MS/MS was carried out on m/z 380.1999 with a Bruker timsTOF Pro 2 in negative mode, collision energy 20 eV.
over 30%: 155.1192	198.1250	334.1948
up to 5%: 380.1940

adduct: [M+HCOO]-
neutral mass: 335.2009
formula: C18H26FN3O2
precursor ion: C19H27FN3O4-
rdbe: 7
smiles: CC(Cc1ccccc1F)NC(=O)NCCNC(=O)C1CCCC1
